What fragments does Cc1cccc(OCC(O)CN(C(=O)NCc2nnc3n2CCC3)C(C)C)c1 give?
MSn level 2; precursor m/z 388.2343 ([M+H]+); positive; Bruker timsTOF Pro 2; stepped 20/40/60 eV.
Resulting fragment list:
[224.165 100 (C13H22NO2+), 165.078 88 (C7H9N4O+), 122.072 57 (C6H8N3+), 388.235 9 (C20H30N5O3+), 147.081 7 (C10H11O+), 139.098 5 (C6H11N4+), 110.072 5 (C5H8N3+), 119.086 4 (C9H11+)]
Collision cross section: 194.8
